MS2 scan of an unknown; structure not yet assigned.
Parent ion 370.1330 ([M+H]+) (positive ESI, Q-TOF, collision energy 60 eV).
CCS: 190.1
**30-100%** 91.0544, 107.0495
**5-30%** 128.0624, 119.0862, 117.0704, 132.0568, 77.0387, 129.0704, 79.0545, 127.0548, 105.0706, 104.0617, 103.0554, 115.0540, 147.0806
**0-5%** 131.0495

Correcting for [M+H]+, the parent compound comes out at 370.1330 - 1.0073 = 369.1257 Da.
Got 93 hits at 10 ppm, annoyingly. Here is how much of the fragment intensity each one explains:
C18H19N5O2S -0.6 ppm, 100%
C19H25Cl2NO2 -1.4 ppm, 100%
C13H20ClN9S +1.7 ppm, 100%
C20H20ClN3O2 +3.6 ppm, 100%
Explained-intensity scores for C20H20ClN3O2 and C18H19N5O2S are indistinguishable; the molecular formula is C20H20ClN3O2 (+3.6 ppm, RDBE 12).
Key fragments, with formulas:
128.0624 C10H8+, loss of C10H13ClN3O2
119.0862 C9H11+, loss of C11H10ClN3O2
117.0704 C9H9+, loss of C11H12ClN3O2
107.0495 C7H7O+, loss of C13H14ClN3O; hydroxybenzyl
91.0544 C7H7+, loss of C13H14ClN3O2; benzyl/tropylium
Fragment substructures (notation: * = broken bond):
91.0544 *Cc1ccc(*)cc1
All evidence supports C20H20ClN3O2 with the connectivity c1(=O)cc(CN(C)Cc2ccc(OCC=C)cc2)nc2ccc(Cl)cn12.
